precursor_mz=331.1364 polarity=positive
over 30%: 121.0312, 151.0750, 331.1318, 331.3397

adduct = [M+H-H2O]+
formula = C19H24O4S
rdbe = 8
groups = sulfone; alcohol; benzene ring
smiles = Cc1cc(OCCCS(C)(=O)=O)cc(C)c1-c1cccc(CO)c1
instrument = Orbitrap ID-X
collision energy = merged NCE 20/30/60
